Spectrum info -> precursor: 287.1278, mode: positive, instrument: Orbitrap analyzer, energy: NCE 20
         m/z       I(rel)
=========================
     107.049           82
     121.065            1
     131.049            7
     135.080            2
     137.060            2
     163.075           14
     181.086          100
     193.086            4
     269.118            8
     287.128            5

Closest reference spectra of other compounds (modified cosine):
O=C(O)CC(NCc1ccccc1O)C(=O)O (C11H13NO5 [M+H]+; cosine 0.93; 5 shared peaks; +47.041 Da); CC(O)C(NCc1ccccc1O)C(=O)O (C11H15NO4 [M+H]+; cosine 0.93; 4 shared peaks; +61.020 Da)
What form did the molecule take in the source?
[M+H]+
Which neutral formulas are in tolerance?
C17H18O4 (+0.1 ppm), C7H16F2N6O4 (+1.4 ppm), C12H18F4O3 (+4.6 ppm), C18H14N4 (-4.6 ppm); 18 CHNOPSFCl formulas within 5 ppm
What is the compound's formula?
C17H18O4
Determine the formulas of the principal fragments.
269.118 C17H17O3+, 193.086 C11H13O3+, 181.086 C10H13O3+, 163.075 C10H11O2+, 131.049 C9H7O+, 107.049 C7H7O+
What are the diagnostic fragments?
107.049 = hydroxybenzyl
rdbe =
9
Report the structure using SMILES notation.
COc1cccc(OC)c1C(=O)CCc1ccc(O)cc1
Proposed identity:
1-(2,6-dimethoxyphenyl)-3-(4-hydroxyphenyl)propan-1-one
